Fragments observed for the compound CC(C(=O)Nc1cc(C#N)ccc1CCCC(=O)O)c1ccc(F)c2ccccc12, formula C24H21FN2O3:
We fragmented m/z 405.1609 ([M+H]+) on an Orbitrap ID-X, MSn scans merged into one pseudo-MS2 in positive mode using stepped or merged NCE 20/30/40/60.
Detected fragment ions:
126.0464 ... 2 C10H6+
127.0543 ... 2 C10H7+
133.0449 ... 5
145.0649 ... 5 C10H9O+
146.0527 ... 9 C10H7F+
147.0605 ... 2 C10H8F+
151.0543 ... 2 C12H7+
152.0621 ... 36 C12H8+
153.0699 ... 37 C12H9+
155.0604 ... 3 C10H7N2+
169.0650 ... 3 C12H9O+
169.0762 ... 4 C11H9N2+
170.0529 ... 3 C12H7F+
171.0607 ... 5 C12H8F+
172.0684 ... 3 C12H9F+
173.0763 ... 100 C12H10F+
187.0868 ... 7 C11H11N2O+
277.0606 ... 2
